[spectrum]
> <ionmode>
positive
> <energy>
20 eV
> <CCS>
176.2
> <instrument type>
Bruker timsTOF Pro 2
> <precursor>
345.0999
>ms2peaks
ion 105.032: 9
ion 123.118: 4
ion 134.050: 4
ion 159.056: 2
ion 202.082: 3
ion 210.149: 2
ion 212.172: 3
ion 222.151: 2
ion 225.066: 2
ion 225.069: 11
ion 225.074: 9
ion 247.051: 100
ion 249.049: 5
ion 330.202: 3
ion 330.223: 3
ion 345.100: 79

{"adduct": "[M+Na]+", "formula": "C14H18N4O3S", "name": "1-[(3-ethyl-1,2,4-oxadiazol-5-yl)methyl]-1,2,3,4-tetrahydroquinoline-7-sulfonamide", "smiles": "C1Cc2ccc(S(N)(=O)=O)cc2N(Cc2nc(CC)no2)C1"}
